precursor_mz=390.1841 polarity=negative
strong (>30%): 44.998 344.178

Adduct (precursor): [M+HCOO]-. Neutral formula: C19H24FN3O2. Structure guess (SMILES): Fc1ccc(-c2cnn(C)c2)cc1C(=O)NCC1(C)CCCCC1O. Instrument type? Orbitrap ID-X. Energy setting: NCE 15%.
